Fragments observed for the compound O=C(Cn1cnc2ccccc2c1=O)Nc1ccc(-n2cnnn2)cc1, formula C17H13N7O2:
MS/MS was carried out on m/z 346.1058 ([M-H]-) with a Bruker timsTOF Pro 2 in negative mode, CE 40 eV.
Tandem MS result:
Abundant at m/z 145.041, 158.036.
Less abundant at m/z 132.056.
Low abundance at m/z 131.049, 159.057.
CCS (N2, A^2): 186.4
